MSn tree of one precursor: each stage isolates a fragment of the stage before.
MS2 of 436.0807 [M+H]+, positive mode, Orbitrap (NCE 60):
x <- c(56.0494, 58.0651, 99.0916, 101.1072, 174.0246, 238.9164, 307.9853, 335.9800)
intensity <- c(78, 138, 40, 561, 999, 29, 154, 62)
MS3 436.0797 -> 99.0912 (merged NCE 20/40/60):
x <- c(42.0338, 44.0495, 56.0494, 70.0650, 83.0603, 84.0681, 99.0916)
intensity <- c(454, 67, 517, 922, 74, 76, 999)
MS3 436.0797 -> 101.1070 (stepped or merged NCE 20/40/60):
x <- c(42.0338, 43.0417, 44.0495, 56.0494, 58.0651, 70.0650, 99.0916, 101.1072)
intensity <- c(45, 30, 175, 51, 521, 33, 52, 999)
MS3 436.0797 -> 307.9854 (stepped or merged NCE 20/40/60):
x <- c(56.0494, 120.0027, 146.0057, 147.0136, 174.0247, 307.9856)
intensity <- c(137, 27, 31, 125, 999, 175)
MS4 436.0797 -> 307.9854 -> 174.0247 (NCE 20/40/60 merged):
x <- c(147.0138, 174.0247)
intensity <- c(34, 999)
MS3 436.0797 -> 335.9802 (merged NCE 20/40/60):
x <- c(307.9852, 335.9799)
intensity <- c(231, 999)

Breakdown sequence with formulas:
C18H23BrN5OS+ -(C13H12BrN3OS)-> C5H11N2+
C18H23BrN5OS+ -(C13H10BrN3OS)-> C5H13N2+
C18H23BrN5OS+ -(C6H12N2O)-> C12H11BrN3S+
C18H23BrN5OS+ -(C5H12N2)-> C13H11BrN3OS+
Formula	C18H22BrN5OS
Smiles	CCc1nc2sc(C(c3cccc(Br)c3)N3CCN(C)CC3)c(O)n2n1
